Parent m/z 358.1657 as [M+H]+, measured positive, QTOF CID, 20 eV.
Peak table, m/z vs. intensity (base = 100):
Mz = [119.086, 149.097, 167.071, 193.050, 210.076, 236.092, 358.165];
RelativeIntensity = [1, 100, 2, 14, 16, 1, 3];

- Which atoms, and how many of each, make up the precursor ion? C20H24NO5+
- Ion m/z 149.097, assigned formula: C10H13O+
- Neutral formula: C20H23NO5
- Moieties: amide; methoxy; benzene ring
- Deduced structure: COc1ccc(C)cc1C(C)NC(=O)c1cc(OC)c2c(c1)OCCO2
